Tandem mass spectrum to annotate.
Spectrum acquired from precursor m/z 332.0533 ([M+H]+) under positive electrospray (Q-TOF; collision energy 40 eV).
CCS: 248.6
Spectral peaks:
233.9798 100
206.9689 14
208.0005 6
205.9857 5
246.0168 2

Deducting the [M+H]+ adduct from the precursor gives 332.0533 - 1.0073 = 331.0460 Da.
Mass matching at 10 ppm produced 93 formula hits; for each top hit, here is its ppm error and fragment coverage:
C13H14ClNO7 +0.4 ppm, 100%
C12H14NO8P +1.0 ppm, 100%
C11H10FN3O8 +2.5 ppm, 100%
C15H13N3O2S2 +3.3 ppm, 100%
C11H13N3O7S -4.2 ppm, 100%
Spectrum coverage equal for C15H13N3O2S2 and C13H14ClNO7. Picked C15H13N3O2S2, +3.3 ppm, RDBE 11.
Explained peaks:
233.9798 C9H4N3OS2+, loss of C6H10O
208.0005 C8H6N3S2+, loss of C7H8O2
205.9857 C8H4N3S2+, loss of C7H10O2
Identified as C=CC1OCCC1C(=O)Nc1nc2ccc3scnc3c2s1 (molecular formula C15H13N3O2S2).
